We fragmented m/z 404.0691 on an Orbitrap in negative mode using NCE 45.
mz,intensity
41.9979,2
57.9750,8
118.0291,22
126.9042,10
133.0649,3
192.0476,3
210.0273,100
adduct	[M-H]-
neutral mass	405.0759
candidate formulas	C19H14F3N3O2S (+1.2 ppm), C16H13ClFN7O3 (+2.8 ppm), C21H15N3O4S (-4.8 ppm); 105 CHNOPSFCl formulas within 5 ppm
formula	C19H14F3N3O2S
fragments	57.9750 CNS-
diagnostic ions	41.9979 = cyanate
rdbe	13
smiles	CC1(C)C(=O)N(c2ccc(C#N)c(C(F)(F)F)c2)C(=S)N1c1ccc(O)cc1
